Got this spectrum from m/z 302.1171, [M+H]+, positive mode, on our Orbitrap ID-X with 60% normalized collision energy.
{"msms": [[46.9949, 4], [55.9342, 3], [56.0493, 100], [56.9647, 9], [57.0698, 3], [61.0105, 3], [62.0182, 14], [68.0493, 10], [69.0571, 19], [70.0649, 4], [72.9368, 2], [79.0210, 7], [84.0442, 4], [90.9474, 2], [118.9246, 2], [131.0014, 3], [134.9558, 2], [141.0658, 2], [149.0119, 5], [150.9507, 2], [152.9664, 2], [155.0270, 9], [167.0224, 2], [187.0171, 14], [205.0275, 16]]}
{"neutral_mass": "301.1096", "precursor_ion": "C12H20N3O4S+", "formula": "C12H19N3O4S", "groups": "ester, sulfonamide, pyrrolidine, pyrazole", "smiles": "CCOC(=O)c1c(S(=O)(=O)N2CCCC2)nn(C)c1C"}
